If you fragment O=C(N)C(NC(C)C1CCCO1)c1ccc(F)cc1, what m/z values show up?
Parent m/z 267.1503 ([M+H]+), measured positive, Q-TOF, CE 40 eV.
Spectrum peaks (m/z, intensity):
97.045 22 C6H6F+
99.081 12 C6H11O+
109.045 13 C7H6F+
116.108 2 C6H14NO+
124.056 100 C7H7FN+
152.051 4 C8H7FNO+
222.130 4 C13H17FNO+
